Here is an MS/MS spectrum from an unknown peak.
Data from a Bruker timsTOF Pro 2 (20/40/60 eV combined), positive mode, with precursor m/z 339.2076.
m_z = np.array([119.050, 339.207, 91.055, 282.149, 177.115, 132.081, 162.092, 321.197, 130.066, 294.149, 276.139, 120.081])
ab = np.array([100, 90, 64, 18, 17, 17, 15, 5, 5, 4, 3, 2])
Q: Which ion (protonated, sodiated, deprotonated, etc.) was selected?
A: [M+H]+
Q: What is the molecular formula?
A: C21H26N2O2
Q: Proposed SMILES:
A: CC1CN(Cc2cccc(C(=O)N(C)C)c2)CC(c2ccccc2)O1
Q: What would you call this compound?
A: N,N-dimethyl-3-[(2-methyl-6-phenylmorpholin-4-yl)methyl]benzamide
